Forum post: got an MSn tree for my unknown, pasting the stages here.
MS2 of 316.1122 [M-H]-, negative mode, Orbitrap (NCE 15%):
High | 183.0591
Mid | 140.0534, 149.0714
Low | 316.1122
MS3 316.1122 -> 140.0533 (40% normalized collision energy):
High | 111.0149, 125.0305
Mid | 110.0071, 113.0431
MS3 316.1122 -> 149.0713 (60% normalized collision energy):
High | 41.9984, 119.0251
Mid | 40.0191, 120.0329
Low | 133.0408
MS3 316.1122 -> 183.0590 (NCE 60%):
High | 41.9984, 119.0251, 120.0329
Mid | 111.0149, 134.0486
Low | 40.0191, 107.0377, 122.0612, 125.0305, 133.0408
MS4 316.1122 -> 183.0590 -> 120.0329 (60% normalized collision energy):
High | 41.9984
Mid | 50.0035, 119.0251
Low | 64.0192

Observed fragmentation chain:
C16H18N3O2S- -(C9H8N2O2)-> C7H10NS-
C16H18N3O2S- -(C8H9NOS)-> C8H9N2O-
C16H18N3O2S- -(C8H7NO)-> C8H11N2OS-
What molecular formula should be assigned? C16H19N3O2S. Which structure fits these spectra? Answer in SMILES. Cc1sc(NC(=O)Nc2ccc(C)cc2)c(C(N)=O)c1CC.
